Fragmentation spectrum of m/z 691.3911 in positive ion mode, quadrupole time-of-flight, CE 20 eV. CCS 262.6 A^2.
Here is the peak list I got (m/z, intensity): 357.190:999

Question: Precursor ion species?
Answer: [2M+Na]+
Question: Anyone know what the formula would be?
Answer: C17H26N4O3
